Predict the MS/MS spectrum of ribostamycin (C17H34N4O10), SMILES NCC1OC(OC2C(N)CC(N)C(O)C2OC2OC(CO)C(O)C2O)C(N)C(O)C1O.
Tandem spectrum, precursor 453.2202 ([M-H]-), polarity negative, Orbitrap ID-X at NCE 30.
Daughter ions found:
59.0133	56
100.0399	69
118.0502	36
141.0660	20
159.0769	17
161.0923	71
321.1770	100
